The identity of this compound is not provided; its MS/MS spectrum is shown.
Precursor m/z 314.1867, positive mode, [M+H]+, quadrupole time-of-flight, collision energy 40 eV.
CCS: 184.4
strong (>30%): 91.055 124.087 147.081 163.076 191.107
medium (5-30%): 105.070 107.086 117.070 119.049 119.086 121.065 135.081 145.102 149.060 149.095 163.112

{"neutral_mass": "313.1790", "precursor_ion": "C18H24N3O2+", "formula": "C18H23N3O2", "rdbe": "9", "smiles": "CCOc1cc2c(cc1CNc1cc(C)nc(C)n1)OC(C)C2", "name": "N-[(5-ethoxy-2-methyl-2,3-dihydro-1-benzofuran-6-yl)methyl]-2,6-dimethylpyrimidin-4-amine"}
